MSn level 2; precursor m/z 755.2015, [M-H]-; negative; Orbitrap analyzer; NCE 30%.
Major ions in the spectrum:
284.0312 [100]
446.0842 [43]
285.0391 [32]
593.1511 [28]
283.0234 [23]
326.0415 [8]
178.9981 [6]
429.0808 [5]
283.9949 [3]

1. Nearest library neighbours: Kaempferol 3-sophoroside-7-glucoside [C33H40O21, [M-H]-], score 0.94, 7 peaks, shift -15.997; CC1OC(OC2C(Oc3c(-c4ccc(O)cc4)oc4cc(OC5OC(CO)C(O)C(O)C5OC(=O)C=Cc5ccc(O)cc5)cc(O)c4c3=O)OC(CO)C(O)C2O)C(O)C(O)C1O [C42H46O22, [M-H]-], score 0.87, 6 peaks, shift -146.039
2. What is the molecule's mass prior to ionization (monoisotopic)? 756.2113
3. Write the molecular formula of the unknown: C33H40O20
4. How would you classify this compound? Flavonoid glycosides
5. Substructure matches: phenol; alcohol; glycoside; benzene ring
6. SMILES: CC1OC(OC2C(Oc3c(-c4ccc(O)cc4)oc4cc(OC5OC(CO)C(O)C(O)C5O)cc(O)c4c3=O)OC(CO)C(O)C2O)C(O)C(O)C1O
7. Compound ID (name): Kaempferol 3-O-neohesperidoside 7-O-glucoside
